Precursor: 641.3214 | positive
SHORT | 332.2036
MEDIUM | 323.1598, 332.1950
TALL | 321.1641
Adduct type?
[2M+H]+
Monoisotopic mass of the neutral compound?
320.1558
Chemical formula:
C17H24N2O2S
Instrument:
Bruker timsTOF Pro 2
Collision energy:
20 eV
CCS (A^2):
249.7
